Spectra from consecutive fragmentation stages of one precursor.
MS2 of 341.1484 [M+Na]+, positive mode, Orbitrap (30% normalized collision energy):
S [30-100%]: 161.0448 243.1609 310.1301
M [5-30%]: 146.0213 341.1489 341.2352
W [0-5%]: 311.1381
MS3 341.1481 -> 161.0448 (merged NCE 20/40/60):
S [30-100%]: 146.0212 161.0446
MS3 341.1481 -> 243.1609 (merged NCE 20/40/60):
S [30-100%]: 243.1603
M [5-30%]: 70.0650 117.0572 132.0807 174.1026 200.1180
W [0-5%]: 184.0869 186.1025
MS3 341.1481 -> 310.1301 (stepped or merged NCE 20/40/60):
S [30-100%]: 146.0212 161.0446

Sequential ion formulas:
C17H22N2NaO4+ -(C10H14NO2)-> C7H8NNaO2+
C17H22N2NaO4+ -(CH3O)-> C16H19N2NaO3+
- Give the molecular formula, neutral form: C17H22N2O4
- Which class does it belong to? Aminophenyl ethers
- Annotated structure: COc1cc(N)ccc1OCCCOc1ccc(N)cc1OC
